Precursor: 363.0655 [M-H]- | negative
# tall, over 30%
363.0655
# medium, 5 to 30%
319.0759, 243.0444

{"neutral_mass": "364.0727", "formula": "C19H13ClN4O2", "smiles": "O=C(O)c1cccc(Nc2c(-c3cccc(Cl)c3)nc3cnccn23)c1", "instrument": "Orbitrap ID-X", "collision_energy": "NCE 20"}
